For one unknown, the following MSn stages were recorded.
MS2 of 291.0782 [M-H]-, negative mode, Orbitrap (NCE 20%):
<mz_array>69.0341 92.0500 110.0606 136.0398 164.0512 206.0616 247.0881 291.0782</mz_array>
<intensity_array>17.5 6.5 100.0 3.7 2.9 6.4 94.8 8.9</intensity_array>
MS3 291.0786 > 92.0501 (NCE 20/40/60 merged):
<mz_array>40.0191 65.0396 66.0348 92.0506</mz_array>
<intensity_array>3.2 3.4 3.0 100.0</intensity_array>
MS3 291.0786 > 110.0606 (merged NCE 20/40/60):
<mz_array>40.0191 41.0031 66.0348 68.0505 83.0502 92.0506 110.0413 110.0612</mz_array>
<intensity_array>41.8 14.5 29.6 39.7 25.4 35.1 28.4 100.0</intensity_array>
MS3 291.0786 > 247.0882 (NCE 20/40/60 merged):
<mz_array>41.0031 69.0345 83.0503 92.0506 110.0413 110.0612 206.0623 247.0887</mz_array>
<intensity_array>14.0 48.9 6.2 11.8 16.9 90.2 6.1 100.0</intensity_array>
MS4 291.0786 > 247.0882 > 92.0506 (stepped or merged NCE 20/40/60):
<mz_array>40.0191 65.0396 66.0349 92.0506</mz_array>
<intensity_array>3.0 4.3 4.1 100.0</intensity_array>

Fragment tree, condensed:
C14H12FN2O4- -(C8H6FNO4)-> C6H6N-
C14H12FN2O4- -(C8H4FNO3)-> C6H8NO-
C14H12FN2O4- -(CO2)-> C13H12FN2O2- -(C7H6FNO2)-> C6H6N-
{"formula": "C14H13FN2O4", "smiles": "c1cc(F)c(C(=O)O)cc1NC(=O)Cc1c(C)noc1C"}
